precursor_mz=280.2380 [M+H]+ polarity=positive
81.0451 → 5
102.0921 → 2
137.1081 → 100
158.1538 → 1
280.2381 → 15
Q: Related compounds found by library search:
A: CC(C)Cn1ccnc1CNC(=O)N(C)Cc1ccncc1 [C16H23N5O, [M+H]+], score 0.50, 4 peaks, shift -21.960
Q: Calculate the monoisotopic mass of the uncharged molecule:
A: 279.2311
Q: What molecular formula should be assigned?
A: C16H29N3O
Q: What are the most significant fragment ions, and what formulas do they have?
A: 137.1081 C8H13N2+, 81.0451 C4H5N2+
Q: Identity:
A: {[1-(2-methylpropyl)-1H-pyrazol-4-yl]methyl}({[(2R,3R)-2-(propan-2-yl)oxolan-3-yl]methyl})amine
Q: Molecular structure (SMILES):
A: N(Cc1cnn(CC(C)C)c1)CC1CCOC1C(C)C
Q: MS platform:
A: Bruker timsTOF Pro 2
Q: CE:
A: 20 eV
Q: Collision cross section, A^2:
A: 173.9
